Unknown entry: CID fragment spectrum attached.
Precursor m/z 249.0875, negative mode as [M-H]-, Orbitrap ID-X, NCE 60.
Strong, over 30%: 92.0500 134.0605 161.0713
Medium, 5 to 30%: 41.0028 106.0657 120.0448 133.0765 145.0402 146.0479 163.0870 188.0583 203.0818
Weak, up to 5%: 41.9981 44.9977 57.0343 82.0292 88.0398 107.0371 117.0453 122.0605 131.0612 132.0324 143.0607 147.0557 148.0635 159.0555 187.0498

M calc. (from [M-H]-): 249.0875 + 1.0073 = 250.0948 Da
5 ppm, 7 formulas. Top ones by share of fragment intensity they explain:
C7H15ClN6O2 +1.1 ppm, 37%
C10H16F2N2OS -1.5 ppm, 53%
C12H14N2O4 -2.3 ppm, 100%
C7H14F4N2O3 +2.9 ppm, 2%
C13H15FN2S +3.1 ppm, 28%
m/z 188.0583 -> C10H8N2O2- (from C12H14N2O4); no match within C10H16F2N2OS.
Note: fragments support C12H14N2O4 best. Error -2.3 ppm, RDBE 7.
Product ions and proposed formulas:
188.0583 C10H8N2O2-, loss of C2H5O2
163.0870 C9H11N2O-, loss of C3H2O3
161.0713 C9H9N2O-, loss of C3H4O3
146.0479 C8H6N2O-, loss of C4H7O3
145.0402 C8H5N2O-, loss of C4H8O3
134.0605 C8H8NO-, loss of C4H5NO3
133.0765 C8H9N2-, loss of C4H4O4
106.0657 C7H8N-, loss of C5H5NO4
92.0500 C6H6N-, loss of C6H7NO4
Annotation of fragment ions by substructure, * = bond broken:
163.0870 *CN(C)C(=O)c1ccc(N*)cc1
161.0713 *CN(C)C(=O)c1ccc(N*)cc1
146.0479 *Nc1ccc(C(=O)N(*)C)cc1
145.0402 *Nc1ccc(C(=O)N(*)C)cc1
Match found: C12H14N2O4 / CC(=O)Nc1ccc(C(=O)N(C)CC(=O)O)cc1
